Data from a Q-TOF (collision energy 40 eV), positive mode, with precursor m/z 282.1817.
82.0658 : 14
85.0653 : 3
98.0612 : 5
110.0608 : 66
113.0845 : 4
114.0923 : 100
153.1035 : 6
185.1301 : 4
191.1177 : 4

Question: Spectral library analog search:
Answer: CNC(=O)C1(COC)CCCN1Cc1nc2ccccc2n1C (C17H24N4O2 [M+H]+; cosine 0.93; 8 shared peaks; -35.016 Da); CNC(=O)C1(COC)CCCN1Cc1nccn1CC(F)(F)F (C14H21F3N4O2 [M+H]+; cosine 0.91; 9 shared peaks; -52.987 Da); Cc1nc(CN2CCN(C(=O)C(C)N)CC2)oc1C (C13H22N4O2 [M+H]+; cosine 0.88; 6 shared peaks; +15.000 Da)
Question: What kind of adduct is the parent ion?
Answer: [M+H]+
Question: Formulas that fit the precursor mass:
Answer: C14H23N3O3 (+1.7 ppm), C12H25F2N3S (+2.5 ppm), C9H24ClN7O (+4.8 ppm), C13H28ClNO3 (-4.8 ppm), C14H23F4N (-8.0 ppm); 10 CHNOPSFCl formulas within 10 ppm
Question: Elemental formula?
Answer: C14H23N3O3
Question: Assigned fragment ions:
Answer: 153.1035 C8H13N2O+, 114.0923 C6H12NO+, 110.0608 C6H8NO+, 98.0612 C5H8NO+, 82.0658 C5H8N+
Question: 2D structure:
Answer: CNC(=O)C1(COC)CCCN1Cc1nc(C)c(C)o1
